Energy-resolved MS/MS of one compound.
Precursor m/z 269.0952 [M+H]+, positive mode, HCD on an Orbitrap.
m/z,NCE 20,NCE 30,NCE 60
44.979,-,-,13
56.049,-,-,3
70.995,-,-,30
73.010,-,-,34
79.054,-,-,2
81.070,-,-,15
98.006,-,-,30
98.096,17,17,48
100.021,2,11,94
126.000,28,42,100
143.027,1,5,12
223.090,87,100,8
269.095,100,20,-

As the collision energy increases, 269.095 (C12H17N2O3S+) gives way to 126.000 (C5H4NOS+) as the dominant ion.
Formula	C12H16N2O3S
Smiles	Cc1ncsc1C(=O)NC1(C(=O)O)CCCCC1
